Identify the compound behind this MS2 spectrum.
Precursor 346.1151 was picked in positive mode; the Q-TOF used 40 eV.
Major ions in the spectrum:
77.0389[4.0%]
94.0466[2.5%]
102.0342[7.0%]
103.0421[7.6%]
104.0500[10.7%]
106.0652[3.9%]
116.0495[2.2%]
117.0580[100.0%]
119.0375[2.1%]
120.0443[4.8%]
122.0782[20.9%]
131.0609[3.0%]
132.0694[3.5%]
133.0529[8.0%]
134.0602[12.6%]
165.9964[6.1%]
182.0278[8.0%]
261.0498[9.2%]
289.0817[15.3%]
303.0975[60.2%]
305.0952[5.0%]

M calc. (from [M+H]+): 346.1151 - 1.0073 = 345.1078 Da
75 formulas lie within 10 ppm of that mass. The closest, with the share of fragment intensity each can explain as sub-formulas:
C11H11F4N9 +1.4 ppm, 96%
C15H15N5O5 +1.5 ppm, 94%
C13H17F2N5O2S +2.1 ppm, 100%
C16H11N9O -2.4 ppm, 93%
C10H16ClN9O3 +3.9 ppm, 96%
C13H17F2N5O2S accounts for the largest share of fragment intensity and is selected (+2.1 ppm, RDBE 7).
Which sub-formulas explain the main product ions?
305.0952 C13H15N5O2S+, loss of F2H3
122.0782 C5H10F2N+, loss of C8H8N4O2S
77.0389 C6H5+, loss of C7H13F2N5O2S; phenyl
Annotated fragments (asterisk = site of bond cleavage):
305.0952 *C(*)CN(CCC)S(=O)(=O)c1cccc(-c2nnnn2C)c1
122.0782 *N(CCC)CC(F)F
77.0389 *c1cccc(*)c1
In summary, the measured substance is C(CC)N(CC(F)F)S(=O)(=O)c1cccc(-c2nnnn2C)c1, of composition C13H17F2N5O2S.
